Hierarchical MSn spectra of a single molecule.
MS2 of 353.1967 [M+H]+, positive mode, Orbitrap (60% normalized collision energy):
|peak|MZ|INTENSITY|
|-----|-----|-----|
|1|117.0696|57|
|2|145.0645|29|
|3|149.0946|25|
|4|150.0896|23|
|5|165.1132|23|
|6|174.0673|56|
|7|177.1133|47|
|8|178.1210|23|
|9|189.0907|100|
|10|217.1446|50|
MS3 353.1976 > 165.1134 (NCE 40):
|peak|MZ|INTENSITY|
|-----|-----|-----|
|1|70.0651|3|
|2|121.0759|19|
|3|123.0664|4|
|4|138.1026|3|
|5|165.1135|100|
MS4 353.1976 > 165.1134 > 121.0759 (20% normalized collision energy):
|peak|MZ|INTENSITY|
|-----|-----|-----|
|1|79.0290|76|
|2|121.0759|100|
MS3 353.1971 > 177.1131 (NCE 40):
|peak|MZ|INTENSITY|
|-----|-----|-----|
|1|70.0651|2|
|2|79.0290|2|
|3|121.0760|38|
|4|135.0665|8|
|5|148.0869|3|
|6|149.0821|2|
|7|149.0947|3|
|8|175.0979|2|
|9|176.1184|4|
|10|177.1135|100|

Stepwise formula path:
C20H25N4O2+ -(C12H12O2)-> C8H13N4+ -(CH4N2)-> C7H9N2+
C20H25N4O2+ -(C11H12O2)-> C9H13N4+
Question: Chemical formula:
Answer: C20H24N4O2
Question: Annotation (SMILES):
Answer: c12cc(C3CCCN3c3cc(N4CCCC4)ncn3)ccc1OCCO2
